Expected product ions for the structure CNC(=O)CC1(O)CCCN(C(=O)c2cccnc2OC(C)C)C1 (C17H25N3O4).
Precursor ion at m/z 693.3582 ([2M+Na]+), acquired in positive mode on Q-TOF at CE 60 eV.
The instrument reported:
358.1730:999[C17H25N3NaO4+] 316.1269:992[C14H19N3NaO4+] 243.0738:475[C11H12N2NaO3+] 195.1109:469[C8H16N2NaO2+] 285.1211:327[C14H18N2NaO3+] 144.0059:125[C6H3NNaO2+]
CCS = 251.5
